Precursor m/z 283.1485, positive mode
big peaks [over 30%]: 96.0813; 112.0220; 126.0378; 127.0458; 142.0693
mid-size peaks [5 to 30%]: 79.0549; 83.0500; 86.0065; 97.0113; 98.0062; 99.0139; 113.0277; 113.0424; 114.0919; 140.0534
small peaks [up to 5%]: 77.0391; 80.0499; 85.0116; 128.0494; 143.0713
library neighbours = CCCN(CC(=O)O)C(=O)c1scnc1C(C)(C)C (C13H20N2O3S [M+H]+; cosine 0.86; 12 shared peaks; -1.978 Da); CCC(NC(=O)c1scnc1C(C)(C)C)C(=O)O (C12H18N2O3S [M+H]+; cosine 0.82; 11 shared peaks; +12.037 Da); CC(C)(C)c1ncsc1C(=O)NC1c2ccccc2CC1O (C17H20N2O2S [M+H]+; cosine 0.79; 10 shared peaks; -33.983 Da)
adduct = [M+H]+
neutral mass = 282.1402
formula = C14H22N2O2S
fragments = 142.0693 C7H12NS+; 140.0534 C7H10NS+; 127.0458 C6H9NS+; 126.0378 C6H8NS+; 114.0919 C6H12NO+; 96.0813 C6H10N+; 86.0065 C3H4NS+; 83.0500 C5H7O+
smiles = CN(C(=O)c1scnc1C(C)(C)C)C1CCCC1O
instrument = Bruker timsTOF Pro 2
collision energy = 60 eV
